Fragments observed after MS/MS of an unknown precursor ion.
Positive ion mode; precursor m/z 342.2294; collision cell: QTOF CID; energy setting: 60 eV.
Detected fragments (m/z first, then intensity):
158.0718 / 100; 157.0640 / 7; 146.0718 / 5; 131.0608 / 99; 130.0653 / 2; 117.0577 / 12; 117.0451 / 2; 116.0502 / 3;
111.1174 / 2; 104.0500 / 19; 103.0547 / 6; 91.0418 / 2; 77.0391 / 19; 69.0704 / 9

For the [M+H]+ case the neutral comes to 342.2294 - 1.0073 = 341.2221 Da.
A 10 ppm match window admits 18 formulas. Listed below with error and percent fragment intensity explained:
C19H27N5O +1.7 ppm, 100%
C16H28FN5O2 -1.7 ppm, 24%
C17H32N3O2P -3.2 ppm, 24%
C16H31N5OS -8.2 ppm, 24%
best_formula=C19H27N5O ppm_error=+1.7 rdbe=9
Explained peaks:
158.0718 C9H8N3+, loss of C10H20N2O
146.0718 C8H8N3+, loss of C11H20N2O
77.0391 C6H5+, loss of C13H23N5O; phenyl
69.0704 C5H9+, loss of C14H19N5O
Candidate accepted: CN(C(=O)NCc1ncnn1-c1ccccc1)C1CCC(C)(C)CC1, C19H27N5O.
